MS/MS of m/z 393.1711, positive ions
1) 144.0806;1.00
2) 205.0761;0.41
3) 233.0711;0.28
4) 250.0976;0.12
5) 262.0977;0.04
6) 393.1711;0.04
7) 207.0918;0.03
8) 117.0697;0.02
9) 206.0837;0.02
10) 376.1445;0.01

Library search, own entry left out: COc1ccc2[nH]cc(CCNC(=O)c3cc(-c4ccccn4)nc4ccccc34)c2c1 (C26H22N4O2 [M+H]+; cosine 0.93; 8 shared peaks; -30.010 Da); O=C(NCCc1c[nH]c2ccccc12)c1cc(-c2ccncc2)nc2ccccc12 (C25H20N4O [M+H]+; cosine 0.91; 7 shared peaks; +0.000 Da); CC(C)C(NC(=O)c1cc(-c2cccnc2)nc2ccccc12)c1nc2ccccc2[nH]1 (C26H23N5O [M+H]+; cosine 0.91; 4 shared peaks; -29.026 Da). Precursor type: [M+H]+. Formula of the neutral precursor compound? C25H20N4O. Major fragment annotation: 233.0711 C15H9N2O+, 205.0761 C14H9N2+, 144.0806 C10H10N+. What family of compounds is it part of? Organoheterocyclic compounds > Quinolines and derivatives > Quinoline carboxamides. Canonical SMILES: O=C(NCCc1c[nH]c2ccccc12)c1cc(-c2cccnc2)nc2ccccc12. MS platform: Orbitrap ID-X. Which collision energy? 45% (normalized).
